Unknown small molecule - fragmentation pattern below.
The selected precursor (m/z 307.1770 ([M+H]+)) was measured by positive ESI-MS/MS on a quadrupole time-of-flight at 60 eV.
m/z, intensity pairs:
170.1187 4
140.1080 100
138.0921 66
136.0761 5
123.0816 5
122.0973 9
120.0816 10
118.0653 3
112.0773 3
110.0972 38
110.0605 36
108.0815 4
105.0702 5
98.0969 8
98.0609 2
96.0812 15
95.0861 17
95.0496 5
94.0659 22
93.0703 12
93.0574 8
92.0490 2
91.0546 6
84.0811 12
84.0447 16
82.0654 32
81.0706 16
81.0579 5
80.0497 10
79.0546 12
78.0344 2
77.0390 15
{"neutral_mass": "306.1692", "precursor_ion": "C15H23N4O3+", "formula": "C15H22N4O3", "smiles": "O=C(O)CCC1CCCCN1C(=O)Cn1cc(C2CC2)nn1"}
